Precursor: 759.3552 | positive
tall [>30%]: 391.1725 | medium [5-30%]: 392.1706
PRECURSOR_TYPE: [2M+Na]+
Exact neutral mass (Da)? 368.1824
What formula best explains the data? C18H23F3N4O
Which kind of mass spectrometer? Bruker timsTOF Pro 2
CE: 40 eV
CCS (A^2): 261.1
